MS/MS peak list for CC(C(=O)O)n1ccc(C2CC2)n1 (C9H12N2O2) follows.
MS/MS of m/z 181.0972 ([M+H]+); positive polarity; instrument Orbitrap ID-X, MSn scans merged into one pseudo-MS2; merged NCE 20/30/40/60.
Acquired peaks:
| m/z | rel. int. | ion |
|---|---|---|
| 41.0385 | 49 | C3H5+ |
| 51.0229 | 39 |  |
| 53.0385 | 45 |  |
| 54.0337 | 41 |  |
| 65.0385 | 31 |  |
| 67.0541 | 36 |  |
| 68.0493 | 74 |  |
| 77.0384 | 32 |  |
| 78.0337 | 39 | C5H4N+ |
| 80.0493 | 62 | C5H6N+ |
| 81.0446 | 110 | C4H5N2+ |
| 93.0572 | 50 | C6H7N+ |
| 94.0650 | 39 |  |
| 95.0602 | 358 | C5H7N2+ |
| 107.0603 | 217 | C6H7N2+ |
| 108.0807 | 54 |  |
| 117.0572 | 43 | C8H7N+ |
| 119.0603 | 40 | C7H7N2+ |
| 135.0915 | 999 | C8H11N2+ |
| 181.0972 | 413 | C9H13N2O2+ |
